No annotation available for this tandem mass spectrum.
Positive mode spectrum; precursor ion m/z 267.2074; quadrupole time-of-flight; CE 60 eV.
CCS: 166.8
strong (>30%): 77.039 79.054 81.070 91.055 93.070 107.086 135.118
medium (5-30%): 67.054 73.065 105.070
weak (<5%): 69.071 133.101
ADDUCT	[M+H]+
NEUTRAL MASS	266.1994
PRECURSOR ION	C15H27N2O2+
FRAGMENTS	135.118 C10H15+, 107.086 C8H11+, 93.070 C7H9+, 81.070 C6H9+, 79.054 C6H7+
FORMULA	C15H26N2O2
RDBE	4
GROUPS	alcohol, urea
SMILES	C12CC3CC(C1)CC(NC(=O)NC(C)(C)CO)(C3)C2
NAME	1-(adamantan-1-yl)-3-(1-hydroxy-2-methylpropan-2-yl)urea
